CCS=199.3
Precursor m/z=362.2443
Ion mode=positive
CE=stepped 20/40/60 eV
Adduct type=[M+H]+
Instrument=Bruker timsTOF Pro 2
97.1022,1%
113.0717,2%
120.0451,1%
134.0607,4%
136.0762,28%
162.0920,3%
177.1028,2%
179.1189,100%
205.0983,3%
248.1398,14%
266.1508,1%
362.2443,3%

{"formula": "C20H31N3O3", "smiles": "CC1CCCCC1OCCNC(=O)N1CCN(c2cccc(O)c2)CC1"}
